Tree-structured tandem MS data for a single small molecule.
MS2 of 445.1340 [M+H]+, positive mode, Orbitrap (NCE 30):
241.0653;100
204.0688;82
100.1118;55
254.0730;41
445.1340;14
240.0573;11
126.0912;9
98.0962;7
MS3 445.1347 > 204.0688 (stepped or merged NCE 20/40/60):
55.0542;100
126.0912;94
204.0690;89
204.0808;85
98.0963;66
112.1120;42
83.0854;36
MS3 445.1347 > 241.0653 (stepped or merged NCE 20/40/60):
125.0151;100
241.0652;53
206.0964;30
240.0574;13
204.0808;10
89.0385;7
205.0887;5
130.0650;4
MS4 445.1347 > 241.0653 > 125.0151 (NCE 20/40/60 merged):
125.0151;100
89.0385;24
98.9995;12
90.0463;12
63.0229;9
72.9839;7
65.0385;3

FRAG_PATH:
C23H26ClN2O3S+ -(C15H12ClN)-> C8H14NO3S+
1. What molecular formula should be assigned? C23H25ClN2O3S
2. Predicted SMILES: CC1CCN(C(=O)CS(=O)(=O)c2cn(Cc3ccccc3Cl)c3ccccc23)CC1
